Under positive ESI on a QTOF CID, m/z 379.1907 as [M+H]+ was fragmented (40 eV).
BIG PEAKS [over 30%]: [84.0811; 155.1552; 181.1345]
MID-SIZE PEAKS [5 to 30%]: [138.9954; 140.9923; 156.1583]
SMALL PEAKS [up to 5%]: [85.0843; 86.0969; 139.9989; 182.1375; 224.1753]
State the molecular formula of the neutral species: C19H27ClN4O2. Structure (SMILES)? O=C(NCCNC(=O)N1CCC(CN2CCCC2)C1)c1ccc(Cl)cc1.
